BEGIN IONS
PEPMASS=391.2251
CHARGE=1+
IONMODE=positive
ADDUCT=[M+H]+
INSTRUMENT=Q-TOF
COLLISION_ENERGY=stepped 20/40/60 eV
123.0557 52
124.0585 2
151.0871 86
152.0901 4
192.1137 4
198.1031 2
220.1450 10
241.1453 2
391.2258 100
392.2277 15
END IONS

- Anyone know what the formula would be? C22H26N6O
- What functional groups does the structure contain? amide; aniline nitrogen; benzene ring; piperazine; pyrazole; pyrimidine
- Canonical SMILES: CCn1nc(C)c(C(=O)N2CCN(c3ccnc(-c4ccccc4)n3)CC2)c1C
